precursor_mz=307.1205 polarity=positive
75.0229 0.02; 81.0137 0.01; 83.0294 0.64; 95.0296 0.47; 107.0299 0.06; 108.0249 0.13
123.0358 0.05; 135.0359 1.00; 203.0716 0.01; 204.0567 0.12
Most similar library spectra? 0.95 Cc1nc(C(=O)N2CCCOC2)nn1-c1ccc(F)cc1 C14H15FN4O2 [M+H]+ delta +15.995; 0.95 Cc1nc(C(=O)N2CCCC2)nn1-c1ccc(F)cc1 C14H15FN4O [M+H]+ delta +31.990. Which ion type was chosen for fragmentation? [M+H]+. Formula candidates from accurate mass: C14H15FN4O3 (+1.3 ppm), C9H19ClN8S (-3.2 ppm), C14H18ClF3N2 (+7.1 ppm), C9H18N6O4S (+7.2 ppm), C22H14N2 (-8.1 ppm); 45 CHNOPSFCl formulas within 10 ppm. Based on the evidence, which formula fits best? C14H15FN4O3. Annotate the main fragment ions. 204.0567 C10H7FN3O+, 95.0296 C6H4F+. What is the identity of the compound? 1-[1-(4-fluorophenyl)-5-methyl-1H-1,2,4-triazole-3-carbonyl]-3-(hydroxymethyl)azetidin-3-ol. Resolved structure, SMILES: Cc1nc(C(=O)N2CC(O)(CO)C2)nn1-c1ccc(F)cc1. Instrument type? Bruker timsTOF Pro 2. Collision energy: 60 eV. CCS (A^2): 171.9.
